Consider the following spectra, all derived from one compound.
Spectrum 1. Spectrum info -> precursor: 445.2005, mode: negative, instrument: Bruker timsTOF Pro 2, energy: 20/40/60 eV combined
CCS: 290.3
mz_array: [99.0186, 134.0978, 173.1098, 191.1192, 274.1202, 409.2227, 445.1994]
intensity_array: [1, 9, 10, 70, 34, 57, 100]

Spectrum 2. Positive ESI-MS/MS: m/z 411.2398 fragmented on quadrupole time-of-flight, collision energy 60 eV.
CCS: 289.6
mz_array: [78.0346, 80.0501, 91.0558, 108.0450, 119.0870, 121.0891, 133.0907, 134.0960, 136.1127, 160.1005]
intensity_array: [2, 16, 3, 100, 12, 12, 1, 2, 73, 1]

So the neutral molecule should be 410.2311 from 445.2005 as [M+Cl]-; 410.2325 from 411.2398 as [M+H]+.
Question: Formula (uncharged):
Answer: C23H30N4O3
Question: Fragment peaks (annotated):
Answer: from the [M+H]+ precursor, 136.1127 C9H14N+, 121.0891 C8H11N+, 119.0870 C9H11+, 108.0450 C6H6NO+, 80.0501 C5H6N+
Question: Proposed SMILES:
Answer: Cc1cc(C)c(NC(=O)CNC(=O)NCc2cccnc2OC2CCCC2)c(C)c1
